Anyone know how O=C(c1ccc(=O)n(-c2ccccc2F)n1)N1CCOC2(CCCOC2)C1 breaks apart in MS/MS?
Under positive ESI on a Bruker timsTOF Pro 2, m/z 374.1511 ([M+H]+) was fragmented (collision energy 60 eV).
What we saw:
217.0412(5) [C11H6FN2O2+];
216.0572(3) [C11H7FN3O+];
189.0466(10) [C10H6FN2O+];
161.0515(6) [C9H6FN2+];
134.0410(3);
133.0454(100);
123.0355(53);
111.0242(3);
110.0405(11);
107.0293(4);
97.0651(52) [C6H9O+];
95.0296(91) [C6H4F+];
83.0293(8);
79.0547(13) [C6H7+];
77.0394(8);
75.0235(9) [C6H3+];
74.0156(4)
CCS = 184.4
